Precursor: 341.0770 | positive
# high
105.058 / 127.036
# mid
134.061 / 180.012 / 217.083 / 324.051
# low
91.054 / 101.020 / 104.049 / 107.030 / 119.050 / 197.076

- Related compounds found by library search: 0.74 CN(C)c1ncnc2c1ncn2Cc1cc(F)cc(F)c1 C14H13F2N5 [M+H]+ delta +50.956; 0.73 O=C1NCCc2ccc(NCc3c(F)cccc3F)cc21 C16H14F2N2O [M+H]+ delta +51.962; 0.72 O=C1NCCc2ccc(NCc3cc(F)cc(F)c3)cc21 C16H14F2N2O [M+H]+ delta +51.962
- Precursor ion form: [M+H]+
- Formulas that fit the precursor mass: C15H14F2N2O3S (+1.2 ppm), C12H13ClF4N4O (-4.9 ppm), C12H18FO8P (-7.7 ppm); 115 CHNOPSFCl formulas within 10 ppm
- What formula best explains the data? C15H14F2N2O3S
- What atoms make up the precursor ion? C15H15F2N2O3S+
- Assign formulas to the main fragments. 324.051 C15H12F2NO3S+, 134.061 C8H8NO+, 127.036 C7H5F2+, 105.058 C7H7N+, 104.049 C7H6N+
- Annotation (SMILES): NC(=O)c1cccc(CNS(=O)(=O)Cc2c(F)cccc2F)c1
- MS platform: Bruker timsTOF Pro 2
- Energy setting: 40 eV
- CCS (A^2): 172.4
